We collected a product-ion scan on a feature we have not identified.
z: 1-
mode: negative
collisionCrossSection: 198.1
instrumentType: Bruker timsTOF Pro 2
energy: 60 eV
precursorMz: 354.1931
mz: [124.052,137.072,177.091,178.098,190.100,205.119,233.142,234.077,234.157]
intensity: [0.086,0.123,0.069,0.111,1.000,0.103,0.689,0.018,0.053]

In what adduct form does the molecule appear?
[M-H]-
Chemical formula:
C19H25N5O2
Substructures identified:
amide; phenol; aniline nitrogen; pyrrolidine; pyrimidine
Give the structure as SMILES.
CCc1[nH]ccc1C(=O)N1CCC(c2cc(O)nc(N3CCCC3)n2)C1
Any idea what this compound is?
6-[1-(2-ethyl-1H-pyrrole-3-carbonyl)pyrrolidin-3-yl]-2-(pyrrolidin-1-yl)pyrimidin-4-ol
